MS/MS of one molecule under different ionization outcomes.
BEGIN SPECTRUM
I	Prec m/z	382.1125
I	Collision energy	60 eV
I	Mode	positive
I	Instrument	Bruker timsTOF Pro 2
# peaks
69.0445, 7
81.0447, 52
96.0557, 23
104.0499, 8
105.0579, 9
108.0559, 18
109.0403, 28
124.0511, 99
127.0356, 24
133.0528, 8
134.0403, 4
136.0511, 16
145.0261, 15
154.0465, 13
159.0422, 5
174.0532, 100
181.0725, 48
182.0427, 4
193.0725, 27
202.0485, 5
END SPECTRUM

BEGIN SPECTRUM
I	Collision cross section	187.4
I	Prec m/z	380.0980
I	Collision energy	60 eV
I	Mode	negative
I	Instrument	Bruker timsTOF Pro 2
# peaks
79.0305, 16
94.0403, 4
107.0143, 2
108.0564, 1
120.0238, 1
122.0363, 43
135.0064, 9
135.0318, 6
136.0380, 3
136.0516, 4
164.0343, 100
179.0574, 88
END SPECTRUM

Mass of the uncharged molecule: 381.1052 from 382.1125 as [M+H]+, 381.1053 from 380.0980 as [M-H]-.
FORMULA	C16H14F3N5O3
FRAGMENTS	from the [M-H]- precursor, 179.0574 C7H7N4O2-
SMILES	Cn1c(=O)c2c(ncn2CC(=O)Nc2ccc(C(F)(F)F)cc2)n(C)c1=O
